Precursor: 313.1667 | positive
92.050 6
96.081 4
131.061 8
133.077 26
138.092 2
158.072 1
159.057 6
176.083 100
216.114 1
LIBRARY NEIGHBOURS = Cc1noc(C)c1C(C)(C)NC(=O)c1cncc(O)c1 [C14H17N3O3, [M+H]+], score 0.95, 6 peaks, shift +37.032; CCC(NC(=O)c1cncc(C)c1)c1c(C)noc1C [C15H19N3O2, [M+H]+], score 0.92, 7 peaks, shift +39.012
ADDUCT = [M+H]+
CANDIDATE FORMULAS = C11H26Cl2N6 (-0.6 ppm), C17H20N4O2 (+2.6 ppm), C10H17FN10O (+7.5 ppm); 31 CHNOPSFCl formulas within 10 ppm
FORMULA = C17H20N4O2
FRAGMENTS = 176.083 C9H10N3O+, 159.057 C9H7N2O+, 133.077 C8H9N2+, 131.061 C8H7N2+, 96.081 C6H10N+, 92.050 C6H6N+
SMILES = Cc1noc(C)c1C(C)(C)NC(=O)c1ccc2c(c1)ncn2C
INSTRUMENT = Bruker timsTOF Pro 2
COLLISION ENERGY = 40 eV
CCS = 183.9
